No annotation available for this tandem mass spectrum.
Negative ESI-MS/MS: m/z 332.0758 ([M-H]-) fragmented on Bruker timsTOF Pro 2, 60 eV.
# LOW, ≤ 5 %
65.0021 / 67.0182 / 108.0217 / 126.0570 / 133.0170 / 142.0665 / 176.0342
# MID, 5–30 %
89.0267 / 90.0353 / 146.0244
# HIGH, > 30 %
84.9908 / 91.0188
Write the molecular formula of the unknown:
C14H14F3NO5
Which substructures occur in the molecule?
ester, amide, phenol, methoxy, benzene ring, trifluoromethyl
SMILES:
COC(=O)C1(CNC(=O)c2cccc(O)c2OC(F)(F)F)CC1
